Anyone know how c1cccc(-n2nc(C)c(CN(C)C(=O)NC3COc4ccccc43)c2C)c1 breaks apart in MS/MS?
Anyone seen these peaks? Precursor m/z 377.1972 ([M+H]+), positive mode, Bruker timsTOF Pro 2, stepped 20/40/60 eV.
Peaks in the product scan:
- mid [5-30%]: 91.0542 [C7H7+] 118.0652 [C8H8N+] 119.0494 [C8H7O+] 143.0726 144.0808 158.0968 168.0807 [C12H10N+] 170.0844 [C11H10N2+] 173.1077 [C11H13N2+] 216.1502 [C13H18N3+]
- high [>30%]: 185.1080 [C12H13N2+] 377.1979 [C22H25N4O2+]
Ion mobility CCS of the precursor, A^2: 196.1
